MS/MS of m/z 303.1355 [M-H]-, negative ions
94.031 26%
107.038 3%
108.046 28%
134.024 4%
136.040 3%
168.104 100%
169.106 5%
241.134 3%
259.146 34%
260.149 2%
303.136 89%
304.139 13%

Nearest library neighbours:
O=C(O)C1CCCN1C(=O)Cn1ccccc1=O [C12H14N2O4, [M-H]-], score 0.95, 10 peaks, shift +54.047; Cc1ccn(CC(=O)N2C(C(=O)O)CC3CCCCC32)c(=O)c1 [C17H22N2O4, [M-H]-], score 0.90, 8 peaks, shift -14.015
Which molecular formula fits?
C16H20N2O4
What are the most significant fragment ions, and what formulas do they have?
259.146 C15H19N2O2-, 241.134 C15H17N2O-, 168.104 C9H14NO2-, 134.024 C7H4NO2-, 108.046 C6H6NO-, 94.031 C5H4NO-
List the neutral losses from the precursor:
CO2 (carbon dioxide) to 259.146
Predicted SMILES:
O=C(O)C1CC2CCCCC2N1C(=O)Cn1ccccc1=O
MS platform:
Bruker timsTOF Pro 2
Which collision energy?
stepped 20/40/60 eV
Collision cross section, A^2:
174.7
